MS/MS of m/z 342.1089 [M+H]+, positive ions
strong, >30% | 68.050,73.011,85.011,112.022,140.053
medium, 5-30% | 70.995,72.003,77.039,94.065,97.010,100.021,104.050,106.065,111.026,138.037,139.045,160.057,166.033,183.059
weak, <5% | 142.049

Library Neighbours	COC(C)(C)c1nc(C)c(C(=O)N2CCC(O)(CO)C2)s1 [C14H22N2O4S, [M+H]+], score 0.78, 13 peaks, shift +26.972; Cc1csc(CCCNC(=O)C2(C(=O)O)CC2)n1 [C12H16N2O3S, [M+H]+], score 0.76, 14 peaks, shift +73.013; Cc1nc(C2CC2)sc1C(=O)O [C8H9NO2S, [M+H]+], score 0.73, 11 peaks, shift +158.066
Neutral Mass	341.1010
Formula	C15H17F2N3O2S
Smiles	Cc1nc(C2CC2)sc1C(=O)NC(C)(C)c1cc(C(F)F)on1
Instrument	Bruker timsTOF Pro 2
Collision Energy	60 eV
Ccs	183.6
